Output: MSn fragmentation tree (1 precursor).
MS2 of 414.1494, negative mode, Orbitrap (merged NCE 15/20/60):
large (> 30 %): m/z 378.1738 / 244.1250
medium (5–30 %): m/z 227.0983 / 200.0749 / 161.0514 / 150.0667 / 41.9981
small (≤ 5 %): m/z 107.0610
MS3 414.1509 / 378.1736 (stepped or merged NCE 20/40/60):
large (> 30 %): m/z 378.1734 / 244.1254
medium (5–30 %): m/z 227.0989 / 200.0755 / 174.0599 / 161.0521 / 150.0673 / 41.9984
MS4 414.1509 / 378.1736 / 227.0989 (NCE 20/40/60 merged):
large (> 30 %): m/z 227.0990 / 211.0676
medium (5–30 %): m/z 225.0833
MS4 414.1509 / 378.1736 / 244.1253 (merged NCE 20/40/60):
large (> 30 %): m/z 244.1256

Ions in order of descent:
C21H22ClFN5O-, minus ClH gives C21H21FN5O-, minus C7H9N3O gives C14H12FN2-
C21H22ClFN5O-, minus ClH gives C21H21FN5O-, minus C7H6N2O gives C14H15FN3-
Q: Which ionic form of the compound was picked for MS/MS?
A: [M+Cl]-
Q: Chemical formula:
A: C21H22FN5O
Q: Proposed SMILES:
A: O=C(CCc1cncnc1)N1CCCCC1c1ncc(-c2cccc(F)c2)[nH]1
Q: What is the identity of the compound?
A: 1-{2-[4-(3-fluorophenyl)-1H-imidazol-2-yl]piperidin-1-yl}-3-(pyrimidin-5-yl)propan-1-one
